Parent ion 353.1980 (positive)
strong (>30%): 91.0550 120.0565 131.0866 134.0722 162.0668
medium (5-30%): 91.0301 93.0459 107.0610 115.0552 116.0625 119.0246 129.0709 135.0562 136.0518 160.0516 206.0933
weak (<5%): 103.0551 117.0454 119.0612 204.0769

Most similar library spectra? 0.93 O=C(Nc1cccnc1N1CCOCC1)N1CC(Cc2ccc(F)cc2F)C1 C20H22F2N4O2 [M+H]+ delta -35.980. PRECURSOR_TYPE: [M+H]+. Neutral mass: 352.1899. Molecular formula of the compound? C20H24N4O2. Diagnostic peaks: 91.0550 = benzyl/tropylium. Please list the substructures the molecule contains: urea; benzene ring; pyridine; morpholine; pyrrolidine. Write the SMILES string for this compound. O=C(Nc1cccnc1N1CCOCC1)N1CCC(c2ccccc2)C1. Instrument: Bruker timsTOF Pro 2. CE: 60 eV. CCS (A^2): 188.9.
